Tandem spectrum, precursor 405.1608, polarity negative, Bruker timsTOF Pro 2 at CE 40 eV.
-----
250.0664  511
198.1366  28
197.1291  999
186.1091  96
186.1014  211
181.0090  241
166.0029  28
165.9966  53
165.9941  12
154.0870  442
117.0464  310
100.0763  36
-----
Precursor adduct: [M-H]-. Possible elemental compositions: C19H26N4O4S (+1.5 ppm), C11H22F4N8O4 (-4.8 ppm), C21H24F2N2O4 (-5.8 ppm), C10H25F3N10S2 (+5.8 ppm); 137 CHNOPSFCl formulas within 10 ppm. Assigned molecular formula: C19H26N4O4S. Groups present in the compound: amide; nitrile; sulfonamide; benzene ring; piperazine. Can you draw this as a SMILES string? N1(S(=O)(=O)c2ccc(C#N)cc2)CCN(C(=O)C(C)NC(=O)C(C)(C)C)CC1. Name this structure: N-{1-[4-(4-cyanobenzenesulfonyl)piperazin-1-yl]-1-oxopropan-2-yl}-2,2-dimethylpropanamide.
